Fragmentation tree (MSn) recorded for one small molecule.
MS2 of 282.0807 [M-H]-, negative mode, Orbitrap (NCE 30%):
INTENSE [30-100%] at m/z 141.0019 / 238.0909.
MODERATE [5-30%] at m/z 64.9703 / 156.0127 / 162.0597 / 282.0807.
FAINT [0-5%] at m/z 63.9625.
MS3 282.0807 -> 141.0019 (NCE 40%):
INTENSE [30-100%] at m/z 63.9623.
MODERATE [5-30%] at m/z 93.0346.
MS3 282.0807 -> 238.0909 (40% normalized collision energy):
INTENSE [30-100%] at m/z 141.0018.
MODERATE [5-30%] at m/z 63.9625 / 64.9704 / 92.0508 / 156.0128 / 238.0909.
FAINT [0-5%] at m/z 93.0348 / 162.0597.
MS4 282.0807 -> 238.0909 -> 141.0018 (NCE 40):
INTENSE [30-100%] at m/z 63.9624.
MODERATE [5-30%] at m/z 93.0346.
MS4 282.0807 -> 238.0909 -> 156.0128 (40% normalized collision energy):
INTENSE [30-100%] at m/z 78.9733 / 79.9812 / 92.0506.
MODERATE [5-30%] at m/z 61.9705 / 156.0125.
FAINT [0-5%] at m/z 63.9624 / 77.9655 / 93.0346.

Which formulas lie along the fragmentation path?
C13H16NO4S- -(C7H11NO2)-> C6H5O2S-
C13H16NO4S- -(CO2)-> C12H16NO2S- -(C6H11N)-> C6H5O2S-
C13H16NO4S- -(CO2)-> C12H16NO2S- -(C6H10)-> C6H6NO2S-
Elemental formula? C13H17NO4S
Translate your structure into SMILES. O=C(O)CC1CCCN(S(=O)(=O)c2ccccc2)C1
